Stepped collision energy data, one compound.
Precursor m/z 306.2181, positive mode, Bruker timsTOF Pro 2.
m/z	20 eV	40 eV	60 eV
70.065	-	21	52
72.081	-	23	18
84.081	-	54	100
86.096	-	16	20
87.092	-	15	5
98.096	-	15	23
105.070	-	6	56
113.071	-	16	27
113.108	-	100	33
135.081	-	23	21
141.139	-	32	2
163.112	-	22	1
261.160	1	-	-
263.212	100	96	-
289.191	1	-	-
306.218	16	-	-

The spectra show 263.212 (C16H27N2O+) as the strongest signal at low energy, with 84.081 (C5H10N+) taking its place at high energy.
Adduct: [M+H]+
Fragments: 263.212 C16H27N2O+; 163.112 C11H15O+; 141.139 C8H17N2+; 135.081 C9H11O+; 113.108 C6H13N2+; 113.071 C5H9N2O+; 105.070 C8H9+; 98.096 C6H12N+
Formula: C17H27N3O2
Smiles: Cc1cccc(C)c1OCCCN1CCCN(C(N)=O)CC1
